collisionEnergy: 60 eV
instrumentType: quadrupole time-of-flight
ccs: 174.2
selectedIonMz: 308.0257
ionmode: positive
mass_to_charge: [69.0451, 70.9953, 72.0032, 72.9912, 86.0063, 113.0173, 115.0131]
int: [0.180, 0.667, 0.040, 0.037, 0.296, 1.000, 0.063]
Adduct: [M+H]+
Formula: C13H10ClN3O2S
Smiles: CC(=O)Nc1nc(COc2ccc(C#N)c(Cl)c2)cs1
